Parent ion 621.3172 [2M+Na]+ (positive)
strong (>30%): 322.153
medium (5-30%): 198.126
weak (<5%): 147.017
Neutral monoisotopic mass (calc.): 299.1634. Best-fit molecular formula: C17H21N3O2. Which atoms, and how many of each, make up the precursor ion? C34H42N6NaO4+. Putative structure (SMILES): Cc1cc(NC(=O)N2CCCC2CCc2ccccc2)no1. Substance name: N-(5-methyl-1,2-oxazol-3-yl)-2-(2-phenylethyl)pyrrolidine-1-carboxamide. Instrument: Bruker timsTOF Pro 2. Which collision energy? 40 eV. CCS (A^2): 254.3.
